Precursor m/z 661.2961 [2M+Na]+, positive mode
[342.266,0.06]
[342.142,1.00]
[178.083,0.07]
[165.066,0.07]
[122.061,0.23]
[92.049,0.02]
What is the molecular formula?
C16H21N3O4
Inferred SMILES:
COc1cccnc1CNC(=O)c1cc(COC(C)(C)C)on1
Instrument:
Bruker timsTOF Pro 2
Which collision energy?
60 eV
Collision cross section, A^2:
274.2
